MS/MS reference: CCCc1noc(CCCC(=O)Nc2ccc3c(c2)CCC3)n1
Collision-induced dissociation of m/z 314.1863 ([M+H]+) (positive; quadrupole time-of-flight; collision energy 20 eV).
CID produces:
mzs = [85.0761, 86.0600, 96.0442, 134.0970, 139.0506, 181.0978, 296.1762, 314.1865]
intensities = [6, 10, 3, 11, 32, 100, 5, 14]
assignment = ["C4H9N2+", "C4H8NO+", "C5H6NO+", "C9H12N+", "C6H7N2O2+", "C9H13N2O2+", "C18H22N3O+", "C18H24N3O2+"]
CCS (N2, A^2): 181.8
